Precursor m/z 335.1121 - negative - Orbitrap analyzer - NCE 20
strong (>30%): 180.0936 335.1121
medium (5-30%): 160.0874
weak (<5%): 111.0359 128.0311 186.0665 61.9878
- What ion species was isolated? [M-H]-
- Give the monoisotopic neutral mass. 336.1198
- Possible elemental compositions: C16H23F3S2 (+0.1 ppm), C16H15F3N4O (-1.2 ppm), C11H24ClF2N2O3P (+3.8 ppm), C9H21FN2O10 (+4.0 ppm), C13H25ClN4S2 (-4.6 ppm); 35 CHNOPSFCl formulas within 5 ppm
- Predicted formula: C16H15F3N4O
- In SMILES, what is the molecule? O=C(Nc1cc(F)cc(F)c1)N1CCN(c2ncccc2F)CC1
